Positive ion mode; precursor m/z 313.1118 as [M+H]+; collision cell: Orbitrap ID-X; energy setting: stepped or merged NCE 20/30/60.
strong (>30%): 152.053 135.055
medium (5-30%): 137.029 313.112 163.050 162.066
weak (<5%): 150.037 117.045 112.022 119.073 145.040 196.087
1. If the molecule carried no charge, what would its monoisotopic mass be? 312.1045
2. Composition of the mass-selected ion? C16H17N4OS+
3. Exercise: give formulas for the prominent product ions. 162.066 C8H8N3O+, 152.053 C8H10NS+, 150.037 C8H8NS+, 137.029 C7H7NS+, 117.045 C7H5N2+
4. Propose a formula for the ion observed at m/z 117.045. C7H5N2+
5. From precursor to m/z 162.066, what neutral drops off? C8H9NS
6. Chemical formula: C16H16N4OS
7. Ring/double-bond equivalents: 11
8. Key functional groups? amide; pyridine; pyrrolidine; thiazole
9. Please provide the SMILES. Cc1csc(C2CCCN2C(=O)c2ccc3cc[nH]c3n2)n1
